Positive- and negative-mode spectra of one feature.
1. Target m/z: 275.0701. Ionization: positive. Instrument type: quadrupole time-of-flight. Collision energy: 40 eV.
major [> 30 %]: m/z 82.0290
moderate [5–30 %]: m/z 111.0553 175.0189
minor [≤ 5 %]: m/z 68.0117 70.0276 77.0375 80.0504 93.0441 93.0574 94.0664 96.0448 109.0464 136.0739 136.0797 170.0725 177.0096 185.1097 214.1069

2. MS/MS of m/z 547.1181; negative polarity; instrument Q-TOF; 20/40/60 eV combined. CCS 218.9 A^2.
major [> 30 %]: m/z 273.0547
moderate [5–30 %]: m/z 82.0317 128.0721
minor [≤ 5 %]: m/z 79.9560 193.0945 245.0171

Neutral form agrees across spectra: 274.0628 from 275.0701 as [M+H]+, 274.0627 from 547.1181 as [2M-H]-.
FORMULA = C10H14N2O5S
FRAGMENTS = from the [M+H]+ precursor, 175.0189 C5H7N2O3S+, 82.0290 C4H4NO+
SMILES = O=C(O)CN(C1CCC1)S(=O)(=O)Cc1ccon1
